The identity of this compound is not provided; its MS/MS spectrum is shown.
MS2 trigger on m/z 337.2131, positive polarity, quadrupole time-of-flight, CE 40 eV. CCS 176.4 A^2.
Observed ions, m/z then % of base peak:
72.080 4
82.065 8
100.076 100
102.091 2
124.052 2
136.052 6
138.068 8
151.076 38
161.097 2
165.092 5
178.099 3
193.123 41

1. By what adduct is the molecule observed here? [M+H]+
2. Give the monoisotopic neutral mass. 336.2049
3. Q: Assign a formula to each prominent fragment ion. 193.123 C12H17O2+; 165.092 C10H13O2+; 151.076 C9H11O2+; 138.068 C8H10O2+; 136.052 C8H8O2+; 100.076 C5H10NO+; 82.065 C5H8N+; 72.080 C4H10N+
4. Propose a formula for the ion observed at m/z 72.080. C4H10N+
5. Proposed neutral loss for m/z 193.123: C6H12N2O2
6. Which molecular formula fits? C18H28N2O4
7. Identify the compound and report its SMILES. COc1ccc(C(C)(C)CNC(=O)C2NCCOC2C)cc1OC
8. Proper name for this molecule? (2R,3S)-N-[2-(3,4-dimethoxyphenyl)-2-methylpropyl]-2-methylmorpholine-3-carboxamide
